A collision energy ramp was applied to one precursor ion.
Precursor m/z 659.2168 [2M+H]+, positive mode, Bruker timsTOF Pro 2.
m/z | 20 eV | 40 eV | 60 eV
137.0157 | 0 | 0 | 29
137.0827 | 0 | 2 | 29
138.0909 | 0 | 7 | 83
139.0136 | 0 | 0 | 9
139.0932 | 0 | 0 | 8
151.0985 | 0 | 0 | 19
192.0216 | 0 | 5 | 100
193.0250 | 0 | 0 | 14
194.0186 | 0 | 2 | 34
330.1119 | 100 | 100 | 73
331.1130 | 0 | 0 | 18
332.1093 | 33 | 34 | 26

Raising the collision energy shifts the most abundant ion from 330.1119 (C16H17ClN5O+) to 192.0216 (C10H7ClNO+).
1. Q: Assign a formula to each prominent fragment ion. 330.1119 C16H17ClN5O+, 192.0216 C10H7ClNO+, 151.0985 C7H11N4+, 137.0827 C6H9N4+
2. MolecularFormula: C16H16ClN5O
3. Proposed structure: Cc1nnc2n1CCN(Cc1ncc(-c3ccc(Cl)cc3)o1)C2
